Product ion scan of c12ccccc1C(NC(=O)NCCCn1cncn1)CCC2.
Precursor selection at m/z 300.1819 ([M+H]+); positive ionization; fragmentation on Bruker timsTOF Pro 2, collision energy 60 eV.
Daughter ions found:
|| mz || Abund % ||
|| 91.0544 || 100 ||
|| 131.0862 || 43 ||
|| 116.0624 || 25 ||
|| 129.0700 || 16 ||
|| 115.0541 || 13 ||
|| 110.0722 || 8 ||
|| 101.0712 || 5 ||
|| 73.0395 || 4 ||
|| 103.0542 || 3 ||
|| 70.0393 || 3 ||
Ion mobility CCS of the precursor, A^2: 168.4
